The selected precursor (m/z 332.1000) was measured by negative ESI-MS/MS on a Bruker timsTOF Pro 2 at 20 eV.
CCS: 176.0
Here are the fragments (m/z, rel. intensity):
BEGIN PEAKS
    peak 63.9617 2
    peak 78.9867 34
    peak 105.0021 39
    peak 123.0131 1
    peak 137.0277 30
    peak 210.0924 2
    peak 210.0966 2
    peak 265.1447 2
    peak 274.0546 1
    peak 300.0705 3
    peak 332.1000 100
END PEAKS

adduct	[M-H]-
precursor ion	C14H22NO4S2-
formula	C14H23NO4S2
groups	amide; sulfone; methoxy; thiophene
smiles	CC(C)(C)C(NC(=O)CS(=O)(=O)CCOC)c1cccs1
